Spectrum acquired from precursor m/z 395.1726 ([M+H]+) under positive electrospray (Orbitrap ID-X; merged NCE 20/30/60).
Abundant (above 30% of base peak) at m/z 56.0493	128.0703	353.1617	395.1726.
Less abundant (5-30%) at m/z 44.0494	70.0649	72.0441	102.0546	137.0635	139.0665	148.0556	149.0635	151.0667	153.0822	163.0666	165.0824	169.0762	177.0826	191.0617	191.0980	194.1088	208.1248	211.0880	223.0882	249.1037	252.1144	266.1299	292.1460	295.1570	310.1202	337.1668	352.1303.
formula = C18H23FN4O5
class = Piperazines
smiles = CC(=O)NCC1CN(c2ccc(N3CCN(C(=O)CO)CC3)c(F)c2)C(=O)O1
name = Eperezolid
